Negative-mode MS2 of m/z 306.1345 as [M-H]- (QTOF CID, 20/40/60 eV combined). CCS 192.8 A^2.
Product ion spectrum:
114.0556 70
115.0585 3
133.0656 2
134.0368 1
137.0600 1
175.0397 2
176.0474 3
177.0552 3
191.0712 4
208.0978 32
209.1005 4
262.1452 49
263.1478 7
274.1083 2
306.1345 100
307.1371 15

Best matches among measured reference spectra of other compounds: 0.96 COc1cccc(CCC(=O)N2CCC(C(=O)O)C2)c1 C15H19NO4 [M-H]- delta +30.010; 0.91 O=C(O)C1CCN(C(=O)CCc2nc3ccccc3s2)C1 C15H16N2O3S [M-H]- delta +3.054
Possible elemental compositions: C16H21NO5 (-0.6 ppm), C17H25NS2 (-3.5 ppm), C17H22FNOS (+3.8 ppm), C12H22F5NS (+8.0 ppm); 24 CHNOPSFCl formulas within 10 ppm
State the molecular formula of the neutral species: C16H21NO5
What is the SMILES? COc1cc(CCC(=O)N2CCC(C(=O)O)C2)cc(OC)c1
